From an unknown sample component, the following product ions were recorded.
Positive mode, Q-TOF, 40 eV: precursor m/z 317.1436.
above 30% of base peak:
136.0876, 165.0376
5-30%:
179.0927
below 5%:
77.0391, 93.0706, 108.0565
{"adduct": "[M+H]+", "formula": "C16H20N4OS", "smiles": "O=C(NCCc1nnc2n1CCC2)c1cc2c(s1)CCCC2"}
